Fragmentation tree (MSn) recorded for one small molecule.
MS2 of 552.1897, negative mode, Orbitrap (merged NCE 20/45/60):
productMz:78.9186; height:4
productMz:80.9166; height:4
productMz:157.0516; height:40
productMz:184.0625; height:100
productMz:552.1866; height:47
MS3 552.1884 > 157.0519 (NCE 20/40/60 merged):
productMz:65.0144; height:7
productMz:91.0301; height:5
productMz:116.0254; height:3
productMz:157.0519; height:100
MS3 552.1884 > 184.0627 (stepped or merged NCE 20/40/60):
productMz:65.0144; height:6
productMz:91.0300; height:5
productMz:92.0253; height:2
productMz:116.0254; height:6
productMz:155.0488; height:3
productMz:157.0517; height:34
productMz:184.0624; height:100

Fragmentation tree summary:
C26H22F4N9O- -(C18H17F4N5O)-> C8H5N4-
C26H22F4N9O- -(C17H16F4N4O)-> C9H6N5-
1. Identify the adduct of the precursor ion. [M-H]-
2. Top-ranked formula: C26H23F4N9O
3. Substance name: Itacitinib
4. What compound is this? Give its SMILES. N#CCC1(n2cc(-c3ncnc4[nH]ccc34)cn2)CN(C2CCN(C(=O)c3ccnc(C(F)(F)F)c3F)CC2)C1
